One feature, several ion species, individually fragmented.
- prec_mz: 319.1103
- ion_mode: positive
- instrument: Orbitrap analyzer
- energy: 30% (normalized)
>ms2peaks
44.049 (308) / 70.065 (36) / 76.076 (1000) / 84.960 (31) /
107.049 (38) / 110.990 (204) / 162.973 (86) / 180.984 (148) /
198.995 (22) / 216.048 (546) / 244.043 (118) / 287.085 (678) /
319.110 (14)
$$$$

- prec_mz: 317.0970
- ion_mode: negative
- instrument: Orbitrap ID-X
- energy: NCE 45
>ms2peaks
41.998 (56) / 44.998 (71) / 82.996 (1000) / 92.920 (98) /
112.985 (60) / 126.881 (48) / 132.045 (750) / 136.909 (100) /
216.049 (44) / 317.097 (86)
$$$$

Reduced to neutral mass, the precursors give 318.1030 from 319.1103 as [M+H]+; 318.1043 from 317.0970 as [M-H]-.
1. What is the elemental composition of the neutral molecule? C16H18N2O3S
2. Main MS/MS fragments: from the [M+H]+ precursor, 287.085 C15H15N2O2S+, 216.048 C12H10NOS+, 110.990 C5H3OS+, 76.076 C3H10NO+, 44.049 C2H6N+
3. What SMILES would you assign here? COCCNC(=O)Cc1ccc(NC(=O)c2ccsc2)cc1
